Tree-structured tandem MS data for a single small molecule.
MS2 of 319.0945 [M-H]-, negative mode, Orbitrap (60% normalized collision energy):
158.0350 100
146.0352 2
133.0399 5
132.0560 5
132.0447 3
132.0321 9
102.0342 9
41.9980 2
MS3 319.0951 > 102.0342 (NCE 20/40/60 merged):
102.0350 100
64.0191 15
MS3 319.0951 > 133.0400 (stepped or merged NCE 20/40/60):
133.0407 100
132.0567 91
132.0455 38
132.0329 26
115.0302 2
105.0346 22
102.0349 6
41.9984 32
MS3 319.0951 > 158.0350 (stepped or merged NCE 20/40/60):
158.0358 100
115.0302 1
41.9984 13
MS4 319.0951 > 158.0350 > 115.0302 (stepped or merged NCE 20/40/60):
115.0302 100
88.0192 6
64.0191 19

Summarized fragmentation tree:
C16H11N6O2- -(C9H7N5O2)-> C7H4N-
C16H11N6O2- -(C8H7N3O)-> C8H4N3O- -(CHNO)-> C7H3N2-
Formula: C16H12N6O2
Smiles: O=C(Cn1nnc2ccccc2c1=O)Nc1nc2ccccc2[nH]1
